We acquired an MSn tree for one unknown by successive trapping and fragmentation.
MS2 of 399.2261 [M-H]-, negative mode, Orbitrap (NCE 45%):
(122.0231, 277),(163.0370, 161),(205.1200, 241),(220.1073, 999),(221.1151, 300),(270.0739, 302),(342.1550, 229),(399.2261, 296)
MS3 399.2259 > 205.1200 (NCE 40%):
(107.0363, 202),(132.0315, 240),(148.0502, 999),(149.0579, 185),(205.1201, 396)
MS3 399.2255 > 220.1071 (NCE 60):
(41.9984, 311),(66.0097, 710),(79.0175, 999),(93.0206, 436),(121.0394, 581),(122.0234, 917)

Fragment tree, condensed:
C19H27N8O2- -(C10H14N2O2)-> C9H13N6-
C19H27N8O2- -(C10H15N2O)-> C9H12N6O-
- Based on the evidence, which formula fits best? C19H28N8O2
- Molecular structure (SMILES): CCCCNc1nc(N)c2[nH]c(=O)n(Cc3ccc(OCCN(C)C)nc3)c2n1
